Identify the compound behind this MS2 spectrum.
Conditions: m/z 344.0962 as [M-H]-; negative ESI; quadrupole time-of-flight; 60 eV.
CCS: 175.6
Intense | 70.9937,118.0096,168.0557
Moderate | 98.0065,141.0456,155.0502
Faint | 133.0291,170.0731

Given [M-H]-, one obtains M = 344.0962 + 1.0073 = 345.1035 Da.
Elemental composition C16H13F2N5O2 (-0.7 ppm, RDBE 12), picked from 73 formulas within 10 ppm.
What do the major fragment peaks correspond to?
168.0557 C10H6N3-, loss of C6H6F2N2O2
141.0456 C9H5N2-, loss of C7H7F2N3O2
These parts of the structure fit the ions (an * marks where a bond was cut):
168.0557 *Cc1nc[nH]c1C(*)c1cccnc1
The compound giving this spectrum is 3-{5-[4-(difluoromethyl)-1,3-oxazole-5-carbonyl]-3H,4H,5H,6H,7H-imidazo[4,5-c]pyridin-4-yl}pyridine, C16H13F2N5O2, SMILES O=C(c1ocnc1C(F)F)N1CCc2nc[nH]c2C1c1cccnc1.
